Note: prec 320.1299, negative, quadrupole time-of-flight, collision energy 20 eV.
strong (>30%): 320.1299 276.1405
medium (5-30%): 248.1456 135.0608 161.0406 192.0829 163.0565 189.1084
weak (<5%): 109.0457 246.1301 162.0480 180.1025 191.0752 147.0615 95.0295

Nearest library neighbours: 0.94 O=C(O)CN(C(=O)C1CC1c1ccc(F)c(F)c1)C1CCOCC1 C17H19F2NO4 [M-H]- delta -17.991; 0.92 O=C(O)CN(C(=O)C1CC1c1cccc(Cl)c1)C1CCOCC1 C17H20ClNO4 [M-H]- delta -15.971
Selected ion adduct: [M-H]-
Formulas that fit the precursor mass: C15H22F3NOS (-0.8 ppm), C17H20FNO4 (-1.4 ppm), C8H22F2N5O4P (-1.8 ppm), C13H24FN3OS2 (+8.4 ppm), C15H17F2N5O (-9.2 ppm); 38 CHNOPSFCl formulas within 10 ppm
Formula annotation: C17H20FNO4
Ion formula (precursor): C17H19FNO4-
Label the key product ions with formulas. 276.1405 C16H19FNO2-, 248.1456 C15H19FNO-, 135.0608 C9H8F-
Tentative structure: O=C(O)CN(C(=O)C1CC1c1cccc(F)c1)C1CCOCC1
Substance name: 2-{1-[2-(3-fluorophenyl)cyclopropyl]-N-(oxan-4-yl)formamido}acetic acid
